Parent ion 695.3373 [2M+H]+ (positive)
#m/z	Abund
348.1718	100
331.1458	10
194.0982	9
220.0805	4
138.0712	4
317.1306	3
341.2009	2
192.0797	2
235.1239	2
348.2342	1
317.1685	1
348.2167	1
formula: C18H22FN3O3
precursor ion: C36H45F2N6O6+
fragments: 348.1718 C18H23FN3O3+; 138.0712 C8H9FN+
smiles: CN1C(=O)CC(C(=O)NC2CCNC(=O)CC2)C1c1ccc(F)cc1
instrument: Bruker timsTOF Pro 2
collision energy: 40 eV
ccs: 258.1
